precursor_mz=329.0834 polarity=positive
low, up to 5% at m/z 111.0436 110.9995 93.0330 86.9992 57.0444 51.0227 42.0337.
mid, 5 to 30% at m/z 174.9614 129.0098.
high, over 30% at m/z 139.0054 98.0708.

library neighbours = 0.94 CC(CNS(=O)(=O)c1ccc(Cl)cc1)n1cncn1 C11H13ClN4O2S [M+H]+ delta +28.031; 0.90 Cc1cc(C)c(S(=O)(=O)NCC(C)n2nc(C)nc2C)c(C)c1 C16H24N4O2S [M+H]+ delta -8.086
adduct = [M+H]+
candidate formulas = C13H17ClN4O2S (+0.1 ppm), C9H7F3N10O (+1.5 ppm), C16H10F2N4O2 (-3.2 ppm); 49 CHNOPSFCl formulas within 5 ppm
formula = C13H17ClN4O2S
smiles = Cc1nc(C)n(C(C)CNS(=O)(=O)c2ccc(Cl)cc2)n1
instrument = Orbitrap ID-X
collision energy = NCE 60
